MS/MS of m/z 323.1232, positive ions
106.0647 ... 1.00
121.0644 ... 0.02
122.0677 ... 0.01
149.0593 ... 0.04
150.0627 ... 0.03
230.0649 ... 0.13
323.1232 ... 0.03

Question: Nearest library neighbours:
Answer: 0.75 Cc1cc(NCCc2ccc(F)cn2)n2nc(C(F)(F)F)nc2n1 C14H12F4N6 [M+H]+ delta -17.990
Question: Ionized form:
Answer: [M+H]+
Question: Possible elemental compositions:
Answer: C18H23ClOS (+0.3 ppm), C8H21ClF2N6OS (+1.6 ppm), C14H13F3N6 (+1.7 ppm), C7H21F2N6O2PS (+2.1 ppm); 28 CHNOPSFCl formulas within 5 ppm
Question: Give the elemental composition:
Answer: C14H13F3N6
Question: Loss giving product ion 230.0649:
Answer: C6H7N
Question: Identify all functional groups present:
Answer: pyridine, trifluoromethyl
Question: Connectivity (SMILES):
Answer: CN(CCc1ccncc1)c1ccc2nnc(C(F)(F)F)n2n1
Question: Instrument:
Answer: Orbitrap ID-X
Question: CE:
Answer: NCE 30
